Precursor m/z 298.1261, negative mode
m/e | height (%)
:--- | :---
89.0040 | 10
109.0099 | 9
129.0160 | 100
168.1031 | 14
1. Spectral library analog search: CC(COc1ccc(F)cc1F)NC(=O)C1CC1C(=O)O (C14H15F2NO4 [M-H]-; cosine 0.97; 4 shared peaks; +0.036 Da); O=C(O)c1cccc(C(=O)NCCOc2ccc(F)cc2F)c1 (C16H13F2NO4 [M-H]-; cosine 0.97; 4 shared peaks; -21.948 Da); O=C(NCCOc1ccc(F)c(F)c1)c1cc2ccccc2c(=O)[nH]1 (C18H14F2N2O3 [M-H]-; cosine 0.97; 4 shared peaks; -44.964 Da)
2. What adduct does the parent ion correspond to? [M-H]-
3. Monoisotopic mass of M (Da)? 299.1333
4. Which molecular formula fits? C15H19F2NO3
5. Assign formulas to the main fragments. 168.1031 C9H14NO2-, 129.0160 C6H3F2O-, 109.0099 C6H2FO-
6. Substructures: carboxylic acid; tertiary amine; benzene ring; piperidine; aryl fluoride
7. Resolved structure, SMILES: CCC(C(=O)O)N1CCC(Oc2ccc(F)cc2F)CC1
8. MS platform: Bruker timsTOF Pro 2
9. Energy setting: 20/40/60 eV combined
10. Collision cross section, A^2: 174.2
